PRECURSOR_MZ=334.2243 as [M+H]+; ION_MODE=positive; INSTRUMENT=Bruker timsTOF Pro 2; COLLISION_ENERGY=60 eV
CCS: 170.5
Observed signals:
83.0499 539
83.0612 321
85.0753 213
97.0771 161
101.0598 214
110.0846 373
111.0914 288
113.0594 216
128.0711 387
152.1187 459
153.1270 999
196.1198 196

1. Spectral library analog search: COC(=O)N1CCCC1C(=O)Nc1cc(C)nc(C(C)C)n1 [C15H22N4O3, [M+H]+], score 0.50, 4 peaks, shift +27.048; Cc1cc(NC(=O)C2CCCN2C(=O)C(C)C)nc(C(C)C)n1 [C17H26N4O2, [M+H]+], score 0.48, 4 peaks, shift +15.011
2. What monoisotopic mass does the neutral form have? 333.2165
3. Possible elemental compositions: C17H27N5O2 (+1.6 ppm), C16H32ClN3O2 (-3.8 ppm), C16H31NO6 (+5.7 ppm), C14H31N5O2S (-8.5 ppm); 13 CHNOPSFCl formulas within 10 ppm
4. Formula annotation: C17H27N5O2
5. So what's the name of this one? rac-1-[(2R,3R)-3-[(1H-imidazol-1-yl)methyl]oxolane-2-carbonyl]-4-(pyrrolidin-3-yl)piperazine
6. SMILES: N1CCC(N2CCN(C(=O)C3OCCC3Cn3ccnc3)CC2)C1
